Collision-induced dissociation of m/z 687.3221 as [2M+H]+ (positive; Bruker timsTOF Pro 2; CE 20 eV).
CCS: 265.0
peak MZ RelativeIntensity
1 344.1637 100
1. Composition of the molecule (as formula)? C16H18FN7O
2. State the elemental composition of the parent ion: C32H37F2N14O2+
